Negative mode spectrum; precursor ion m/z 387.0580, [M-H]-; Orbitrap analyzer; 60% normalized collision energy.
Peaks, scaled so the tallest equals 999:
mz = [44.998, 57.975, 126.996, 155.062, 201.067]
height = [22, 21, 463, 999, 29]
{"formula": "C19H17ClN2O3S", "fragments": "155.062 C10H7N2-; 126.996 C6H4ClO-", "smiles": "O=c1[nH]c(SCCOc2ccc(Cl)cc2)nc(O)c1Cc1ccccc1"}
